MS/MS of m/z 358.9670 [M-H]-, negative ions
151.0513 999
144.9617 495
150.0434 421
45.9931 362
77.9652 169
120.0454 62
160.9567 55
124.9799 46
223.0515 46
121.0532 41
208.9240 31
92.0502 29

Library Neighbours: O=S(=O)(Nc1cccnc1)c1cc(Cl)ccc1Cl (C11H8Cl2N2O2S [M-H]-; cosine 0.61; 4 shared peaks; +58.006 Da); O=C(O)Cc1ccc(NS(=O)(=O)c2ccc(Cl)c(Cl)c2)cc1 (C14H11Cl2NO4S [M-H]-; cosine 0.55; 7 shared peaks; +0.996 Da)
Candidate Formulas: C21H6Cl2O2 (-0.6 ppm), C13H10Cl2N2O4S (+1.2 ppm), C11H6ClFN4O5S (+3.1 ppm), C11H5F5O6S (+4.4 ppm); 71 CHNOPSFCl formulas within 5 ppm
Formula: C13H10Cl2N2O4S
Fragments: 151.0513 C7H7N2O2-; 150.0434 C7H6N2O2-; 144.9617 C6H3Cl2-
Rdbe: 9
Class: Benzene and substituted derivatives / Sulfanilides
Groups: aniline nitrogen, nitro, sulfonamide, benzene ring, aryl chloride
Smiles: O=[N+]([O-])c1ccc(NS(=O)(=O)c2cc(Cl)ccc2Cl)c(C)c1
Instrument: Orbitrap ID-X
Collision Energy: 60% (normalized)
